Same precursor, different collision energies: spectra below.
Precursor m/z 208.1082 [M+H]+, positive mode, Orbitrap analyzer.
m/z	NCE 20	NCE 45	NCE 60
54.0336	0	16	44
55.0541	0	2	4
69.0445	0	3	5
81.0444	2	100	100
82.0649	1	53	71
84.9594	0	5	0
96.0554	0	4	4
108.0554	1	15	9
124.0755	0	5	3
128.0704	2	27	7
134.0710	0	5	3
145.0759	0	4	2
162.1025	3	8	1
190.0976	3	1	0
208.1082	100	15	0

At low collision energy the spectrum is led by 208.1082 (C10H14N3O2+); at high energy, 81.0444 (C4H5N2+) takes over.
FRAGMENTS	128.0704 C6H10NO2+, 108.0554 C5H6N3+, 82.0649 C5H8N+, 81.0444 C4H5N2+, 54.0336 C3H4N+
FORMULA	C10H13N3O2
SMILES	O=C(O)C1CCN(c2cnccn2)CC1
